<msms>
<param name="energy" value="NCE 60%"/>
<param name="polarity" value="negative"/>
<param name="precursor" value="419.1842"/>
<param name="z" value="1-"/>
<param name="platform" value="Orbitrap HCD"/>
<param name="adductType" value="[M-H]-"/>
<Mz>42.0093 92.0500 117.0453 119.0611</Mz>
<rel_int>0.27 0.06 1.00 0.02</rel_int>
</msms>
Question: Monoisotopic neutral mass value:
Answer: 420.1910
Question: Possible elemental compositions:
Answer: C19H33O8P (+0.4 ppm), C17H27F3N6OS (-1.0 ppm), C22H24N6O3 (+1.2 ppm), C13H29N10O2PS (-4.4 ppm), C18H29F5O5 (-4.9 ppm); 73 CHNOPSFCl formulas within 5 ppm
Question: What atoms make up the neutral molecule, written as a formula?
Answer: C22H24N6O3
Question: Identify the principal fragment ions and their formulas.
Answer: 92.0500 C6H6N-
Question: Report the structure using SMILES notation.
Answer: C(=O)(NCc1nnnn1-c1ccccc1)C1CCC(=O)N(C)C1c1ccc(OC)cc1
